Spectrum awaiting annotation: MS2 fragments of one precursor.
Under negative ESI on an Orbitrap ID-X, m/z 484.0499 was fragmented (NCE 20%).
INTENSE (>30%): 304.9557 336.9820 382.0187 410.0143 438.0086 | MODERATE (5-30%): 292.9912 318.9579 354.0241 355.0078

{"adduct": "[M-H]-", "formula": "C22H20BrN3O5", "smiles": "c1ccc(-n2nc(C(=O)OCC)c(OCC(=O)NCc3ccccc3)cc2=O)cc1Br"}
